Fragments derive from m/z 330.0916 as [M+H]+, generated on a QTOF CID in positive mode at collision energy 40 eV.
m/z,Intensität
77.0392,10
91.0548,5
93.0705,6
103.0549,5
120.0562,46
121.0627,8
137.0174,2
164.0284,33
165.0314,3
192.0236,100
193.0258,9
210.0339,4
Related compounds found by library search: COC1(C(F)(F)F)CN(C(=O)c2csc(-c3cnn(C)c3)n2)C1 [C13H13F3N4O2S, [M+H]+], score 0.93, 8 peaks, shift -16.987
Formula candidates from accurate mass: C16H15N3O3S (+2.8 ppm), C8H16F5N3O3S (+3.3 ppm), C14H17FNO5P (+4.5 ppm), C9H18ClFN5O3P (+7.1 ppm); 71 CHNOPSFCl formulas within 10 ppm
Candidate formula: C16H15N3O3S
To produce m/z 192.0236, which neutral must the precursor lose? C8H10O2
Which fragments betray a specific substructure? 77.0392 = phenyl
Functional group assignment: ester; benzene ring; pyrazole; thiazole
Tentative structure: Cn1cc(-c2nc(C(=O)OCCOc3ccccc3)cs2)cn1
